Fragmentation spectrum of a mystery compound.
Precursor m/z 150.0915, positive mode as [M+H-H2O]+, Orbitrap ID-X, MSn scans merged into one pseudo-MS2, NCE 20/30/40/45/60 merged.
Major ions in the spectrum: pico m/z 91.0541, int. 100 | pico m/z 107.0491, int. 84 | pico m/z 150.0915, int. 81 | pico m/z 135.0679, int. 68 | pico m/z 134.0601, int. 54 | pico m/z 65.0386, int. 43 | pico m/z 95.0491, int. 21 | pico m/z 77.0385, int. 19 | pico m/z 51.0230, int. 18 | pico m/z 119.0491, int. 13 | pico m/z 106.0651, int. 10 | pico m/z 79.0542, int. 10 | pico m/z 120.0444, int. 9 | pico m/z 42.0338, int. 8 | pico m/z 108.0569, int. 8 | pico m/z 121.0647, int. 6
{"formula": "C9H13NO2", "groups": "phenol, alcohol, secondary amine, benzene ring", "smiles": "CNCC(O)c1ccc(O)cc1", "name": "(-)-Synephrine", "main_family": "Rutaceae"}
